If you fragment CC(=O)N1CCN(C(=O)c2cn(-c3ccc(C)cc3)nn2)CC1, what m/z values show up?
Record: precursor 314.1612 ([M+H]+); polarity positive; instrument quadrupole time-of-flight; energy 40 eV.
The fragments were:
(160.0762) 100 / (158.0604) 38 / (158.0970) 20 / (130.0657) 14 / (117.0576) 11 / (143.0734) 10 / (91.0551) 8 C7H7+ / (132.0812) 7 / (118.0649) 7 / (113.0713) 4 C5H9N2O+ / (144.0810) 3 / (173.1076) 3 / (142.0653) 3 / (145.0528) 3 C7H5N4+ / (106.0654) 2
CCS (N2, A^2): 173.9
